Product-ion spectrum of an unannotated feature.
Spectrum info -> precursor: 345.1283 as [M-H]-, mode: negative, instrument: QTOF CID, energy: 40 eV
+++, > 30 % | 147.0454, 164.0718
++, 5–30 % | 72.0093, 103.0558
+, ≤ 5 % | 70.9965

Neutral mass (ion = [M-H]-): 345.1283 + 1.0073 = 346.1356 Da.
78 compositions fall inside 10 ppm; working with C18H22N2O3S (+1.3 ppm; RDBE 9).
Assigned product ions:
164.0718 C9H10NO2-, loss of C9H11NOS
147.0454 C9H7O2-, loss of C9H14N2OS
103.0558 C8H7-, loss of C10H14N2O3S
72.0093 C2H2NO2-, loss of C16H19NOS
Fragments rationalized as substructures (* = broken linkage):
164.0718 *NC(Cc1ccccc1)C(=O)O
147.0454 *C(Cc1ccccc1)C(=O)O
103.0558 *C(*)Cc1ccccc1
72.0093 *NC(*)C(=O)O
Spectrum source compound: c1(CC(=O)NC(Cc2ccccc2)C(=O)O)csc(C(C)(C)C)n1, C18H22N2O3S.
